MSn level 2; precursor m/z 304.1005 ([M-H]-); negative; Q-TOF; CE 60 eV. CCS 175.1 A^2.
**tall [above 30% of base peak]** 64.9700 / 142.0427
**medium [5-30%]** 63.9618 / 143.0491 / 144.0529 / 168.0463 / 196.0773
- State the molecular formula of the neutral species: C16H19NO3S
- Structure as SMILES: c1ccc2c(OCCC)ccc(S(=O)(=O)NCC=C)c2c1
